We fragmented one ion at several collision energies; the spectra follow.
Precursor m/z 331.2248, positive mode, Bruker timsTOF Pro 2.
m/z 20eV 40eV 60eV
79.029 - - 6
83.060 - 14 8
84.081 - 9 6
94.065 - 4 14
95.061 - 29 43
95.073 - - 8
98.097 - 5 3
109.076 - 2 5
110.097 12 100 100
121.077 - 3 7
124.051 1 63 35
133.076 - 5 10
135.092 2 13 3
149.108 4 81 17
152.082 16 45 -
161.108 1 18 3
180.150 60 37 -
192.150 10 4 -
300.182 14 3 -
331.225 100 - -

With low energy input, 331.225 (C17H27N6O+) is the prominent product ion; with high energy input, 110.097 (C7H12N+) is.
1. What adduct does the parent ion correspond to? [M+H]+
2. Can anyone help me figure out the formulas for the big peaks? 300.182 C16H22N5O+; 192.150 C11H18N3+; 180.150 C10H18N3+; 161.108 C10H13N2+; 152.082 C7H10N3O+; 149.108 C9H13N2+; 135.092 C8H11N2+; 133.076 C8H9N2+
3. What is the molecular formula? C17H26N6O
4. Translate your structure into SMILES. CCOc1cc(NCC2CCCN(C)C2c2ccnn2C)ncn1
5. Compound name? 6-ethoxy-N-{[(2R,3S)-1-methyl-2-(1-methyl-1H-pyrazol-5-yl)piperidin-3-yl]methyl}pyrimidin-4-amine
